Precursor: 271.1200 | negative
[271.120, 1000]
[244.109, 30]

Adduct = [M-H]-
Candidate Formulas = C14H16N4O2 (-0.2 ppm), C14H24OS2 (+1.5 ppm), C9H17ClN8 (+3.0 ppm), C11H17FN4O3 (-4.4 ppm), C9H16F4N4O (+4.6 ppm); 11 CHNOPSFCl formulas within 5 ppm
Formula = C14H16N4O2
Smiles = COc1ccc(C2CCN(C(=O)c3cn[nH]n3)C2)cc1
Instrument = Orbitrap ID-X
Collision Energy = NCE 20
